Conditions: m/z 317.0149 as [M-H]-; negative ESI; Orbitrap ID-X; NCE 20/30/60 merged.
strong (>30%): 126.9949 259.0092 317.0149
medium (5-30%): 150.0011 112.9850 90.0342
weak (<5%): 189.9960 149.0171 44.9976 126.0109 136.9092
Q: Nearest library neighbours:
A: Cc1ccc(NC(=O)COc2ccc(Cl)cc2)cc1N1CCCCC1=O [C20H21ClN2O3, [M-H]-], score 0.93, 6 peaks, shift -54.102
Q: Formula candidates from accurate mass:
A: C9H12F2O8S (+0.3 ppm), C11H9F3N4S2 (+0.3 ppm), C15H11ClN2O2S (-2.5 ppm); 47 CHNOPSFCl formulas within 5 ppm
Q: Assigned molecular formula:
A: C15H11ClN2O2S
Q: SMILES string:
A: O=C(COc1ccc(Cl)cc1)Nc1ccc2ncsc2c1
